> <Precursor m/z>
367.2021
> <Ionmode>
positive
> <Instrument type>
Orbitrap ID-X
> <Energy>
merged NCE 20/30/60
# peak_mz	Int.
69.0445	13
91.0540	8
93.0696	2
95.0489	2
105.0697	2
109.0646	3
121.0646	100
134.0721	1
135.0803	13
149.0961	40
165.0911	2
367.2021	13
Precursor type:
[M+H]+
Formulas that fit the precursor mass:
C17H29F3N2OS (-1.2 ppm), C22H26N2O3 (+1.3 ppm), C17H26F4N2O2 (+4.9 ppm); 25 CHNOPSFCl formulas within 5 ppm
Top-ranked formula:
C22H26N2O3
Does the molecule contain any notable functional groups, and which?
methoxy; benzene ring; imidazole
Assigned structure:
COc1ccc(CCCOC(Cn2ccnc2)c2ccc(OC)cc2)cc1
